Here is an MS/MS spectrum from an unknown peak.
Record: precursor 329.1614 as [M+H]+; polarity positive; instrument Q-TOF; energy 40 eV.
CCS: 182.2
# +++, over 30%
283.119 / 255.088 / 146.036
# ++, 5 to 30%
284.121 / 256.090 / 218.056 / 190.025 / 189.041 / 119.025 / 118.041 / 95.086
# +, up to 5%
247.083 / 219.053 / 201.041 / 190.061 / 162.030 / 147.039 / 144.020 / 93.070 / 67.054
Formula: C17H20N4O3
Smiles: C(=O)(c1ccnc2c(C(=O)OCC)cnn12)N1CCC2(CCC2)C1
Name: ethyl 7-{6-azaspiro[3.4]octane-6-carbonyl}pyrazolo[1,5-a]pyrimidine-3-carboxylate
